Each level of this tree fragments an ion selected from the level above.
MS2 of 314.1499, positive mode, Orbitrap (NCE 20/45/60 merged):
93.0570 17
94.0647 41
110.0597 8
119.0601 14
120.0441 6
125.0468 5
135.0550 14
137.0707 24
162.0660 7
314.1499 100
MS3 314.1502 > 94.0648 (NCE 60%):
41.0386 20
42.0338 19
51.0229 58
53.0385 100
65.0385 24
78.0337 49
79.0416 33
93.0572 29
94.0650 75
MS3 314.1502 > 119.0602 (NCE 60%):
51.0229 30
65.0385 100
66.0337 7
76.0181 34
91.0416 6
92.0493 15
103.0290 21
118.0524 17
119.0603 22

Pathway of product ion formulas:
C17H20N3O3+ -(C11H12N2O3)-> C6H8N+
C17H20N3O3+ -(C10H13NO3)-> C7H7N2+
Adduct: [M+H]+
State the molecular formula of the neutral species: C17H19N3O3
Which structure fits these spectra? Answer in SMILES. CCOc1ccc(C=NNC(=O)c2ccc(C)nc2)cc1OC
